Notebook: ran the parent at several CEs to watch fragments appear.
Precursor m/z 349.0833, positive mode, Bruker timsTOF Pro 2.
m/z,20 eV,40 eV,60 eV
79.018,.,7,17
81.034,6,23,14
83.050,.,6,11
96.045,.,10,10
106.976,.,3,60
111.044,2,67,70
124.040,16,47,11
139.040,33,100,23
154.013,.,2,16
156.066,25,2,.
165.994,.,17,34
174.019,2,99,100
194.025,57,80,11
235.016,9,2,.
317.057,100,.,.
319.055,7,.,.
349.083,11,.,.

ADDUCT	[M+H]+
FRAGMENTS	317.057 C13H12F3N2O2S+; 156.066 C7H10NO3+; 139.040 C7H7O3+; 124.040 C6H6NO2+; 111.044 C6H7O2+; 96.045 C5H6NO+; 83.050 C5H7O+; 81.034 C5H5O+
FORMULA	C14H15F3N2O3S
SMILES	c1(C(CC)NC(=O)c2ccc(COC)o2)nc(C(F)(F)F)cs1
